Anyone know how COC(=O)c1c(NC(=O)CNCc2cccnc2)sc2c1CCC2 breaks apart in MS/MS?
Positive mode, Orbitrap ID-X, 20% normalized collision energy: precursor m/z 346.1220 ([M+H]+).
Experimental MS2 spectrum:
m=92.049 i=0.08, m=94.065 i=0.06, m=121.075 i=1.00, m=198.058 i=0.16, m=314.096 i=0.31, m=346.121 i=0.35
